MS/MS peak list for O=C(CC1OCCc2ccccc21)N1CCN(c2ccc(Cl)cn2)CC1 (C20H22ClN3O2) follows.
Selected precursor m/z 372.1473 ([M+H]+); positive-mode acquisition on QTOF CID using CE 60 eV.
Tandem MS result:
77.0398: 11 [C6H5+]
79.0550: 12 [C6H7+]
91.0550: 10 [C7H7+]
103.0549: 13 [C8H7+]
105.0705: 51 [C8H9+]
115.0551: 14 [C9H7+]
133.0654: 100 [C9H9O+]
155.0377: 34 [C7H8ClN2+]
